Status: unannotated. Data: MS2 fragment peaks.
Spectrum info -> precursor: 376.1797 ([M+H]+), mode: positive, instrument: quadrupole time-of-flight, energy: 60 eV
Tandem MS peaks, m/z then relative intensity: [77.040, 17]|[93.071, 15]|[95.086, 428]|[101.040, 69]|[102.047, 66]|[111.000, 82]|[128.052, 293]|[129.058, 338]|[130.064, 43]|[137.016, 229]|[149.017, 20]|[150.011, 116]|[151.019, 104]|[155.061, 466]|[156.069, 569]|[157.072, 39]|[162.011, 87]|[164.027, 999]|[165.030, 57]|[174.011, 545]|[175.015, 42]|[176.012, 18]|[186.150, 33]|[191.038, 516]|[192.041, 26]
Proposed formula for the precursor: C20H27ClN3O2+. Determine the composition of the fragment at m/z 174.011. C10H5ClN+. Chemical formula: C20H26ClN3O2. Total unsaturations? 9. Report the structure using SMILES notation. CCN(Cc1c[nH]nc1-c1cccc(Cl)c1)CC1CCC(C(=O)O)CC1.
